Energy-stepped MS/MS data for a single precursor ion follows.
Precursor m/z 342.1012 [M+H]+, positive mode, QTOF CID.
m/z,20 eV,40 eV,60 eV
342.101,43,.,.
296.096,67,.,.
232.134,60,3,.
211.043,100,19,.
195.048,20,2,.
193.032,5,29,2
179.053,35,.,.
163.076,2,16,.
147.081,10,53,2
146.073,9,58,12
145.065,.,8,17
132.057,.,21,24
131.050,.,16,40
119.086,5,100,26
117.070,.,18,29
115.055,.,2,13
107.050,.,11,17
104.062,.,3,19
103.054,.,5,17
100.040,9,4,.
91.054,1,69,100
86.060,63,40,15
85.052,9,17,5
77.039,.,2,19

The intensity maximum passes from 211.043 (C10H11O3S+) at low energy to 91.054 (C7H7+) at high energy.
fragments	296.096 C14H18NO4S+, 211.043 C10H11O3S+, 195.048 C10H11O2S+, 193.032 C10H9O2S+, 179.053 C10H11OS+, 147.081 C10H11O+, 146.073 C10H10O+, 145.065 C10H9O+
formula	C15H19NO6S
smiles	CC1(C)Cc2cccc(S(=O)(=O)N3CCOC(C(=O)O)C3)c2O1
name	4-[(2,2-dimethyl-2,3-dihydro-1-benzofuran-7-yl)sulfonyl]morpholine-2-carboxylic acid
